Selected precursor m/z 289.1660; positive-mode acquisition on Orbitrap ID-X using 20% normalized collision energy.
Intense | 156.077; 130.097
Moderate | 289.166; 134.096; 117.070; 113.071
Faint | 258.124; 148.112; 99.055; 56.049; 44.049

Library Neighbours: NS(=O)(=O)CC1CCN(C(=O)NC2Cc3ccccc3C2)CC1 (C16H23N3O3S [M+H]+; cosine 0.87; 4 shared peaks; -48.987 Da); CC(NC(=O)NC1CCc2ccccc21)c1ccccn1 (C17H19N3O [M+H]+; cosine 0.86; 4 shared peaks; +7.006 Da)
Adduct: [M+H]+
Neutral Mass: 288.1586
Formula: C15H20N4O2
Smiles: CNC(=O)NC1CN(C(=O)NC2CC2c2ccccc2)C1
Name: 3-[(methylcarbamoyl)amino]-N-[(1R,2S)-2-phenylcyclopropyl]azetidine-1-carboxamide
